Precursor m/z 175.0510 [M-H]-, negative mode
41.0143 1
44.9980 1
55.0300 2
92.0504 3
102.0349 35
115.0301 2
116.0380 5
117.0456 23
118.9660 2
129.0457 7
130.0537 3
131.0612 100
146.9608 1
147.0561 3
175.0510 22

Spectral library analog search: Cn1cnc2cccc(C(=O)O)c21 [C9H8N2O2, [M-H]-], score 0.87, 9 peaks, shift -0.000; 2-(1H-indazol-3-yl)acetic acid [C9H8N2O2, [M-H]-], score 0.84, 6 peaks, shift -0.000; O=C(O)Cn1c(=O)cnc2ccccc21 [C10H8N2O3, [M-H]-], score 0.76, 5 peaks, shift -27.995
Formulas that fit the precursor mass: C9H8N2O2 (-1.7 ppm), C4H9ClN6 (+3.1 ppm)
Assigned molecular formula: C9H8N2O2
Predicted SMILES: O=C(O)Cn1cnc2ccccc21
MS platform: Orbitrap ID-X, MSn scans merged into one pseudo-MS2
Which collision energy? NCE 15/20/40/60 merged
